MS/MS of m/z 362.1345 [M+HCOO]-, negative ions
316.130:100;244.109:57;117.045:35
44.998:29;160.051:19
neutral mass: 317.1376
formula: C16H19N3O4
groups: carboxylic acid; amide; benzene ring; pyrazole
smiles: OC(=O)CCN(CC1CCCO1)C(=O)c1ccc2[nH]ncc2c1
instrument: Orbitrap ID-X
collision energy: stepped or merged NCE 20/60
